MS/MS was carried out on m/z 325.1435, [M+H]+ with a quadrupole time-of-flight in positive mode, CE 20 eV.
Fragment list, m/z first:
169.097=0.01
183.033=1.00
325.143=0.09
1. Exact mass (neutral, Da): 324.1353
2. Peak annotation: 183.033 C8H8ClN2O+
3. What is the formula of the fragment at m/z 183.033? C8H8ClN2O+
4. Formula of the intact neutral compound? C15H21ClN4O2
5. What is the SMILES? CCNc1ncc(C(=O)N2CCCC(NC(C)=O)C2)cc1Cl
